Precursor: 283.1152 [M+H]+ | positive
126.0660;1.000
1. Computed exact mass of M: 282.1077
2. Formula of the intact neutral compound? C10H14N6O4
3. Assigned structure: c1(N)nc(=O)n(C2OC(CO)C(N=[N+]=[N-])C2O)cc1C
4. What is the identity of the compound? 3'-Azido-3'-deoxy-5-methylcytidine
5. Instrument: Orbitrap ID-X
6. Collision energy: 20% (normalized)
